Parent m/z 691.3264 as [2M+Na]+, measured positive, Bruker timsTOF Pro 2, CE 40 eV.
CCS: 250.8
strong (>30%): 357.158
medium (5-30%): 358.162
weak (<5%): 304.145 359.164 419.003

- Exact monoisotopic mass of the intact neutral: 334.1681
- What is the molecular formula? C21H22N2O2
- Which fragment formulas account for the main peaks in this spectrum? 357.158 C21H22N2NaO2+
